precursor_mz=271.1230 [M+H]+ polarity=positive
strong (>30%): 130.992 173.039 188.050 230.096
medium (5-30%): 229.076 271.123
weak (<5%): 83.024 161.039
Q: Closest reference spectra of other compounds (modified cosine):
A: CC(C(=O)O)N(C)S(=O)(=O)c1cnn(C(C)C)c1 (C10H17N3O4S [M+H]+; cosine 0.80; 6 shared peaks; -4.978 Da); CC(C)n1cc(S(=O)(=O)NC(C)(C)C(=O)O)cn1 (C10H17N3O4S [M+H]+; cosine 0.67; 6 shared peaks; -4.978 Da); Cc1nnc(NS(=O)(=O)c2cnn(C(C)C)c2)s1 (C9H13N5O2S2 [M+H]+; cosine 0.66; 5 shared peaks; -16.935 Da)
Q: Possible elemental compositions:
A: C11H15F5N2 (+0.7 ppm), C11H24ClO3P (+2.1 ppm), C11H18N4O2S (+2.5 ppm), C13H16F2N2O2 (-8.4 ppm); 22 CHNOPSFCl formulas within 10 ppm
Q: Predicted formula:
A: C11H18N4O2S
Q: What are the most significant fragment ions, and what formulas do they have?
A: 230.096 C9H16N3O2S+, 229.076 C8H13N4O2S+, 188.050 C6H10N3O2S+, 173.039 C6H9N2O2S+, 130.992 C3H3N2O2S+
Q: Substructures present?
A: nitrile, sulfonamide, pyrazole
Q: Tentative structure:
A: CC(C)n1cc(S(=O)(=O)N(CC)CCC#N)cn1
Q: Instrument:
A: Bruker timsTOF Pro 2
Q: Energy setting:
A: 20/40/60 eV combined
